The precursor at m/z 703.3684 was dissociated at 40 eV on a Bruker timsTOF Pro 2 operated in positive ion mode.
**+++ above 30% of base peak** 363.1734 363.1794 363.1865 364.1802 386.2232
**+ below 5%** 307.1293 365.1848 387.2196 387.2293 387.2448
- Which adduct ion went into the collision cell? [2M+Na]+
- Suggest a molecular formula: C19H24N4O2
- DBE: 10
